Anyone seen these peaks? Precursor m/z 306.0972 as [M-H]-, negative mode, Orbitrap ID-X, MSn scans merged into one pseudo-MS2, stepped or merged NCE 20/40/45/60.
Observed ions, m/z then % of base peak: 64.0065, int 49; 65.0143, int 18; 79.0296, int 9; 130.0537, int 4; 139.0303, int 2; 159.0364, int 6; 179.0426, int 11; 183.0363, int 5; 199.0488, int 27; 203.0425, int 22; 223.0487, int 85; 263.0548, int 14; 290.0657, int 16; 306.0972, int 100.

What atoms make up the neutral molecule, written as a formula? C14H12F3N5. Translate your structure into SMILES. Cn1ncc2c(Nc3cccc(CC(F)(F)F)c3)ncnc21.
